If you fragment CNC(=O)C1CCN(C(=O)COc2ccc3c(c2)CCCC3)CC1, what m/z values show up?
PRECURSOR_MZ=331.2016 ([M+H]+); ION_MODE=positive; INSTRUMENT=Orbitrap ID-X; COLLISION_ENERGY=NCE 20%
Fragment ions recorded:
strong [30-100%]: 155.1175 [C8H15N2O+] 194.0923 331.2016 [C19H27N2O3+]. medium [5-30%]: 82.0646 [C5H8N+] 97.0645 [C6H9O+] 112.0753 [C6H10NO+] 125.1069 [C7H13N2+] 141.1019 [C7H13N2O+] 143.1176 [C7H15N2O+] 168.1131 183.1127 [C9H15N2O2+] 272.1645 [C17H22NO2+].
